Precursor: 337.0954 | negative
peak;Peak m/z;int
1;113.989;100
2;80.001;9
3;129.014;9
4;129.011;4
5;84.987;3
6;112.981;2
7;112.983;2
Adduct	[M-H]-
Candidate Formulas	C12H17F3N4O2S (+0.7 ppm), C17H14N4O4 (+3.5 ppm), C13H19FO9 (+4.0 ppm), C16H17F2N2O2P (+9.2 ppm), C7H15ClF4N8O (+9.8 ppm); 85 CHNOPSFCl formulas within 10 ppm
Formula	C12H17F3N4O2S
Name	3-(5-methoxy-1,3-thiazol-2-yl)-1-{[1-(2,2,2-trifluoroethyl)pyrrolidin-3-yl]methyl}urea
Smiles	O(C)c1cnc(NC(=O)NCC2CCN(CC(F)(F)F)C2)s1
Instrument	Bruker timsTOF Pro 2
Collision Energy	40 eV
Ccs	176.0
